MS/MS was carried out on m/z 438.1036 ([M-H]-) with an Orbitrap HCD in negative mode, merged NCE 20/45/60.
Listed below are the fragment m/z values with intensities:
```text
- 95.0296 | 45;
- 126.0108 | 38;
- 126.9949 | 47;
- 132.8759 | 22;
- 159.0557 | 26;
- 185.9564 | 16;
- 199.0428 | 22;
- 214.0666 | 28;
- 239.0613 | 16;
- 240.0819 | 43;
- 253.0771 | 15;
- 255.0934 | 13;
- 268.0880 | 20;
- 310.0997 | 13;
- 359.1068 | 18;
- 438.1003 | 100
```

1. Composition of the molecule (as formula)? C23H19ClFN3O3
2. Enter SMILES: CC(=NNC(=O)COc1ccccc1Cl)c1ccc(NC(=O)c2cccc(F)c2)cc1
